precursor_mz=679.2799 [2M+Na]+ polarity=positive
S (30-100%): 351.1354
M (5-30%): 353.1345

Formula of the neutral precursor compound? C15H24N2O4S. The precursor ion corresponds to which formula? C30H48N4NaO8S2+. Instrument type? Bruker timsTOF Pro 2. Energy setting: 20 eV. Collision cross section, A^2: 247.4.
